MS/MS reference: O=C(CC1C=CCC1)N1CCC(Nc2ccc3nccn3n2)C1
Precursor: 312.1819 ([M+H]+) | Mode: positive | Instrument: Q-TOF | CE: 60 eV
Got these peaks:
intense at m/z 202.110 173.083 161.083 135.068 134.060 120.057 107.050.
moderate at m/z 185.083 159.068 132.057 119.049 106.053 96.045 94.041 93.045 81.045 78.034.
